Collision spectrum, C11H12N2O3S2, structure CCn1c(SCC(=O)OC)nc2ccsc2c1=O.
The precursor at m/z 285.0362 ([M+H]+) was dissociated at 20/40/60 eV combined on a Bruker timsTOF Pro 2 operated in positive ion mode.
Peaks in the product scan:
(82.995,4%),
(110.006,25%),
(138.001,100%),
(139.997,5%),
(150.997,21%),
(179.028,16%),
(196.984,15%),
(224.979,27%),
(253.011,28%),
(255.007,3%),
(257.006,4%),
(285.037,45%)
CCS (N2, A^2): 156.3
